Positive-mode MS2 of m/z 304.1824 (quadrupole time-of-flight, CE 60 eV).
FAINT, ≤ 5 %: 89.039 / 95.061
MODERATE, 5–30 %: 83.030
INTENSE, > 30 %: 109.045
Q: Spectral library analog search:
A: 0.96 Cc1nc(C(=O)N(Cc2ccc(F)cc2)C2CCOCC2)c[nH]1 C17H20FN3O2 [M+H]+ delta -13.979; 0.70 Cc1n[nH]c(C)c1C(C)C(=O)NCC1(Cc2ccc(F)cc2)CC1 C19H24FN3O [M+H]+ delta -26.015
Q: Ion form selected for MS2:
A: [M+H]+
Q: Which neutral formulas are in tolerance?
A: C19H26ClN (-0.8 ppm), C17H22FN3O (+1.4 ppm), C14H23F2N3O2 (-2.3 ppm), C7H20F3N9O (+2.7 ppm), C15H27FNO2P (-4.0 ppm); 16 CHNOPSFCl formulas within 10 ppm
Q: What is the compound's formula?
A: C17H22FN3O
Q: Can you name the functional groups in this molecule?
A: alcohol, tertiary amine, benzene ring, piperidine, pyrazole, aryl fluoride
Q: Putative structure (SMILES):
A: OCCn1nccc1C1CCN(Cc2cccc(F)c2)CC1
